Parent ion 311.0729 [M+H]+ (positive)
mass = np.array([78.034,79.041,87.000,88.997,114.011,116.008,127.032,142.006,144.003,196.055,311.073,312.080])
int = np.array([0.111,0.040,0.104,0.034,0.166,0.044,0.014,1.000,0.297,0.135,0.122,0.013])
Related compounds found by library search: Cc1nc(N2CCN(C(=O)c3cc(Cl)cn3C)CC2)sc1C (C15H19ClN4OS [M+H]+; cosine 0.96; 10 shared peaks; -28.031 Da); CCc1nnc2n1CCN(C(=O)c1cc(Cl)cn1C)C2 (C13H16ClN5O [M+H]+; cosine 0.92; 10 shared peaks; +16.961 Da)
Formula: C13H15ClN4OS
Annotated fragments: 114.011 C5H5ClN+; 79.041 C5H5N+; 78.034 C5H4N+
Which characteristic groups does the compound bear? amide, piperazine, thiazole, aryl chloride
Structure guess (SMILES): C(=O)(c1cc(Cl)cn1C)N1CCN(c2nccs2)CC1
Structure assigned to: 1-(4-chloro-1-methyl-1H-pyrrole-2-carbonyl)-4-(1,3-thiazol-2-yl)piperazine
Which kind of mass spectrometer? Bruker timsTOF Pro 2
Collision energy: 20/40/60 eV combined
CCS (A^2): 173.5
